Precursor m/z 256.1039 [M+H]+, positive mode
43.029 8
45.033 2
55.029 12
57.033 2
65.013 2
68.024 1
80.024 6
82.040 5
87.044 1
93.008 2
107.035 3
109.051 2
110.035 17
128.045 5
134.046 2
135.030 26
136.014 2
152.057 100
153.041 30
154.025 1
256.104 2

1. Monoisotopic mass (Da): 255.0968
2. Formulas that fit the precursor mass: C9H13N5O4 (-0.5 ppm), C9H21NO3S2 (+1.3 ppm), C9H19ClFN3S (-2.4 ppm), C11H20Cl2FN (+3.7 ppm); 7 CHNOPSFCl formulas within 5 ppm
3. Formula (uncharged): C9H13N5O4
4. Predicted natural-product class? Alkaloids; Pseudoalkaloids; pteridine alkaloids
5. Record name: Ganciclovir
6. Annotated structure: Nc1nc(=O)c2ncn(COC(CO)CO)c2[nH]1
7. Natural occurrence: Homo sapiens, Acremonium persicinum
8. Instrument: Orbitrap ID-X, MSn scans merged into one pseudo-MS2
9. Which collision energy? stepped or merged NCE 15/20/40/60
